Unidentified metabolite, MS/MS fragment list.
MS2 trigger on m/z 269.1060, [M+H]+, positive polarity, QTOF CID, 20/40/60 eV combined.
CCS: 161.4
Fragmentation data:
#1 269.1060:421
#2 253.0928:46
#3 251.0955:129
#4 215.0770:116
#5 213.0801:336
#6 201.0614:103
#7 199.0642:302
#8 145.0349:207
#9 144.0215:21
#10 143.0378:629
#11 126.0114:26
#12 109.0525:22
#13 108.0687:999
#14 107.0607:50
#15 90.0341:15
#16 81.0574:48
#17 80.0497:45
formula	C13H17ClN2O2
smiles	CCCC(=O)Nc1ccc(Cl)c(NC(=O)CC)c1
name	N-(4-chloro-3-propanamidophenyl)butanamide
